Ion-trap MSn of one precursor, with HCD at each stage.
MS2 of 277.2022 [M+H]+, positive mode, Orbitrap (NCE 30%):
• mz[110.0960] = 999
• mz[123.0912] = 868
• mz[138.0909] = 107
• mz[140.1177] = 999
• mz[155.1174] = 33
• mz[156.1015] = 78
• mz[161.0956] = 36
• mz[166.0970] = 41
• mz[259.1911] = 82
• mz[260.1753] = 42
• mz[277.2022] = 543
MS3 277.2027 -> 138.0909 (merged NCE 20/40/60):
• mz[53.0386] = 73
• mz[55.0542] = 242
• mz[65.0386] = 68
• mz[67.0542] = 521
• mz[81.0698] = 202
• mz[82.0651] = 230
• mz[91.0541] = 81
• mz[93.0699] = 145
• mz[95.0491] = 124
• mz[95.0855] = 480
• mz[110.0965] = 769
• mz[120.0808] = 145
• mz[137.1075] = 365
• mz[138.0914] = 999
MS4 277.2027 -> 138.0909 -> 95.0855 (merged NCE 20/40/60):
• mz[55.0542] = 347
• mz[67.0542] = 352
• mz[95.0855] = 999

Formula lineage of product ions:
C15H25N4O+ -(C7H13N3)-> C8H12NO+ -(CHNO)-> C7H11+
{"formula": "C15H24N4O", "smiles": "Cc1cc(CCNC(=O)C23CCCC2NCC3)nn1C"}
